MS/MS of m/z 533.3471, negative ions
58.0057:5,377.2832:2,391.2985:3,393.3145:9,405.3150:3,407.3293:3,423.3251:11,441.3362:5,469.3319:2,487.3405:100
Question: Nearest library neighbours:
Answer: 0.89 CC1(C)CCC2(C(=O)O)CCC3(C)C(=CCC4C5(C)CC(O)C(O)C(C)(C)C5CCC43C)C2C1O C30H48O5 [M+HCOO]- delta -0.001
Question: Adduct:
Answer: [M+HCOO]-
Question: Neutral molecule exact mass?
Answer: 488.3502
Question: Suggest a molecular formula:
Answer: C30H48O5
Question: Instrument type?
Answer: Orbitrap ID-X
Question: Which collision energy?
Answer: NCE 20/60 merged
